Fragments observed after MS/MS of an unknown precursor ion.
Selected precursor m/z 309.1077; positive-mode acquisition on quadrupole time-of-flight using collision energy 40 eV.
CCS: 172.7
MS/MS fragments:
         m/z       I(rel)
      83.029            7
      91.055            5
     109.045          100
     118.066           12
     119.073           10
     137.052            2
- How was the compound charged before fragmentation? [M+H]+
- Neutral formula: C15H17FN2O2S
- What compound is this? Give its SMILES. Cc1c(F)cccc1S(=O)(=O)NCC(N)c1ccccc1
